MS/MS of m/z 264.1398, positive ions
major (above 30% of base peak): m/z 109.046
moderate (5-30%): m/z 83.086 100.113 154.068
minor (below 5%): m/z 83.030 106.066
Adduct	[M+H-H2O]+
Candidate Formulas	C15H20FNO3 (+1.3 ppm), C10H24ClN5S (-3.6 ppm), C10H21ClFN5O (+4.3 ppm), C18H19NO2 (+5.4 ppm); 17 CHNOPSFCl formulas within 10 ppm
Formula	C15H20FNO3
Fragments	154.068 C8H9FNO+, 109.046 C7H6F+, 100.113 C6H14N+
Diagnostic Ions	109.046 = fluorobenzyl
Smiles	CCC(CC)(CNC(=O)Cc1ccccc1F)C(=O)O
Name	2-ethyl-2-{[2-(2-fluorophenyl)acetamido]methyl}butanoic acid
Instrument	Bruker timsTOF Pro 2
Collision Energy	40 eV
Ccs	157.4
